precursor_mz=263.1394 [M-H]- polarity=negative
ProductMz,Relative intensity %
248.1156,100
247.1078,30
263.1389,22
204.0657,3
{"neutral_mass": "264.1474", "candidate_formulas": "C8H21N6O2P (+1.2 ppm), C14H20N2O3 (-2.7 ppm), C14H23ClF2 (+3.9 ppm); 6 CHNOPSFCl formulas within 5 ppm", "formula": "C14H20N2O3", "class": "Cinnamic acids and derivatives", "np_class": "Alkaloids / Ornithine alkaloids / Polyamines", "smiles": "COc1cc(C=CC(=O)NCCCCN)ccc1O", "name": "Feruloylputrescine", "main_family": "Solanaceae", "instrument": "Orbitrap ID-X", "collision_energy": "NCE 30"}
